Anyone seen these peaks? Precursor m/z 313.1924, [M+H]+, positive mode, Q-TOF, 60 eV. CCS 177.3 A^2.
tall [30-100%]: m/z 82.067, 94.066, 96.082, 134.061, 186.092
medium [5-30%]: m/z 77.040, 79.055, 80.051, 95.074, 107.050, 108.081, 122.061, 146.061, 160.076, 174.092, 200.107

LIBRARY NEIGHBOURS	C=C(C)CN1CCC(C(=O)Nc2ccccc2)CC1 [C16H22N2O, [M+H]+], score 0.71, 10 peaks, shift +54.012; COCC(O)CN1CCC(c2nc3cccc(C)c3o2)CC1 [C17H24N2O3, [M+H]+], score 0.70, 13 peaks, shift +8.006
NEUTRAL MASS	312.1838
FORMULA	C19H24N2O2
FRAGMENTS	134.061 C8H8NO+; 94.066 C6H8N+; 82.067 C5H8N+
DIAGNOSTIC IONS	77.040 = phenyl
SMILES	C(C1=CCCOC1)N1CCC(c2nc3cccc(C)c3o2)CC1
